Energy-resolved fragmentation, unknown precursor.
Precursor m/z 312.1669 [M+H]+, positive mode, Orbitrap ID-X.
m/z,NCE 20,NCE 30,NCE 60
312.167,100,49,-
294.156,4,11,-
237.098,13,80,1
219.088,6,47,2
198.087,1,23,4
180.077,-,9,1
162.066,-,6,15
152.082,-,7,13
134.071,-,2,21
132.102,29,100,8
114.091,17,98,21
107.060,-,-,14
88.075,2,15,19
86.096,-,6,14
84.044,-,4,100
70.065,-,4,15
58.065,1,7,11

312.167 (C13H22N5O4+) dominates at low energy and 84.044 (C4H6NO+) at high energy.
1. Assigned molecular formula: C13H21N5O4
2. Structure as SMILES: CN(CCO)CC(O)Cn1cnc2c1c(=O)n(C)c(=O)n2C
3. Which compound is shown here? Xanthinol
